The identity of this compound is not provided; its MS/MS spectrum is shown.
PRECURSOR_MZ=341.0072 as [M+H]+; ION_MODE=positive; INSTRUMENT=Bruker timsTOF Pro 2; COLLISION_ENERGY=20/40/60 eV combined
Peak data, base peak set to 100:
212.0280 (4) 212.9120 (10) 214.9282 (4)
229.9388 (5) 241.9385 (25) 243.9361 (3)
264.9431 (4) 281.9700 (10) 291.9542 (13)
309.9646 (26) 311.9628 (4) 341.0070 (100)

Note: [M+H]+ assumed; M = 341.0072 - 1.0073 = 339.9999 Da.
The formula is C12H13BrN4OS (+1.7 ppm, RDBE 8).
Product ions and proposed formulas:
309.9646 C11H9BrN3OS+, loss of methylamine (CH5N)
291.9542 C11H7BrN3S+, loss of CH7NO
281.9700 C10H9BrN3S+, loss of C2H5NO
241.9385 C7H5BrN3S+, loss of C5H9NO
212.9120 C6H2BrN2S+, loss of C6H12N2O
All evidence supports C12H13BrN4OS with the connectivity CNC(=O)C1CCN(c2ncnc3cc(Br)sc23)C1.
